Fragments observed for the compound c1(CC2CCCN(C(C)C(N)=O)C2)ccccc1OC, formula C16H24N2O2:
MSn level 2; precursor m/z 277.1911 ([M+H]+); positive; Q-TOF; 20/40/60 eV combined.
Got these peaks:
pk 72.0814 4
pk 91.0549 18
pk 110.0971 5
pk 121.0656 12
pk 147.0818 2
pk 232.1711 100
pk 277.1918 47
Collision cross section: 166.2
